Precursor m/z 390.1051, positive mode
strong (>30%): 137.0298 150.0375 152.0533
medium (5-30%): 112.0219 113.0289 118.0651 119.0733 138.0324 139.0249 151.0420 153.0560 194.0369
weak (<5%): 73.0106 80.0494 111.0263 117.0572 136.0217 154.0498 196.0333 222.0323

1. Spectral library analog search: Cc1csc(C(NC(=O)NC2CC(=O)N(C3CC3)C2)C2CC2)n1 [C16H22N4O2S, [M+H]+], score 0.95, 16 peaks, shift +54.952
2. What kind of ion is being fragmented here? [M+H]+
3. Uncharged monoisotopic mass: 389.0965
4. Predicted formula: C19H20ClN3O2S
5. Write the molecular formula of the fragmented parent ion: C19H21ClN3O2S+
6. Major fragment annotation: 152.0533 C8H10NS+; 150.0375 C8H8NS+; 137.0298 C7H7NS+
7. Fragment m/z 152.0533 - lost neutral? C11H11ClN2O2
8. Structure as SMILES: Cc1csc(C(NC(=O)c2cc(N3CCCC3=O)ccc2Cl)C2CC2)n1
9. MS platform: Bruker timsTOF Pro 2
10. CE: 60 eV
11. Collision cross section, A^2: 192.4
